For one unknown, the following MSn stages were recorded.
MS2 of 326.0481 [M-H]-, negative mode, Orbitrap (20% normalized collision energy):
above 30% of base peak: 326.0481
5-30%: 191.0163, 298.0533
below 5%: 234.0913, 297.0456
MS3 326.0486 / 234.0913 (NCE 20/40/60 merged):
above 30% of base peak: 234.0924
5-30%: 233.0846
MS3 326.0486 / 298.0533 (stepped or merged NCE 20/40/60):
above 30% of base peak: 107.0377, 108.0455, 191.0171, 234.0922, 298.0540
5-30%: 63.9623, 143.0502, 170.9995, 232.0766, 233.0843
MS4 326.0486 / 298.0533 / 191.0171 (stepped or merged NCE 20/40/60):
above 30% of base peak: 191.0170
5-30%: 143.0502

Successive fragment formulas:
C17H12NO4S-, minus CO gives C16H12NO3S-, minus C6H5NO gives C10H7O2S-
Which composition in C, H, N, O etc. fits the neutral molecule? C17H13NO4S
Deduced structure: O=S(=O)(Nc1ccc2c(c1)OCO2)c1ccc2ccccc2c1
